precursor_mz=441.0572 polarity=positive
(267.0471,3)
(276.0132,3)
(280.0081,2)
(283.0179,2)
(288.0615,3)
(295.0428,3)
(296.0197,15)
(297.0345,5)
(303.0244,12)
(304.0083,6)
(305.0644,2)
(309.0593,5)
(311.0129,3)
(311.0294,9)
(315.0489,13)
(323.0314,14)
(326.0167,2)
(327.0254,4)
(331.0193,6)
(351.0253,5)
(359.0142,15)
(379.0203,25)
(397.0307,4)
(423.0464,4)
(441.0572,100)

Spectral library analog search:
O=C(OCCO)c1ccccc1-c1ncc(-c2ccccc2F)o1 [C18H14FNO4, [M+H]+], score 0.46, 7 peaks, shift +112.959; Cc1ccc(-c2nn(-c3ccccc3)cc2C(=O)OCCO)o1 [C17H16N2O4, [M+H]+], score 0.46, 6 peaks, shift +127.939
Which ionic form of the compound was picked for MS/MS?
[M+H]+
Proposed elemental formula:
C18H12ClF3N4O4
Calculated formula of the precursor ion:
C18H13ClF3N4O4+
Annotated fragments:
379.0203 C16H7ClF3N4O2+; 359.0142 C16H6ClF2N4O2+; 323.0314 C14H7ClF3N4+; 315.0489 C15H6F3N4O+; 296.0197 C13H6ClF3N3+
Unsaturation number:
13
Resolved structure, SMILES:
Clc1c(N2CC(O)C2)c(F)cc2c(=O)c(C(=O)O)cn(-c3nc(N)c(F)cc3F)c12
Compound:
Delafloxacin
Instrument:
Orbitrap ID-X, MSn scans merged into one pseudo-MS2
CE:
merged NCE 15/20/40/45/60
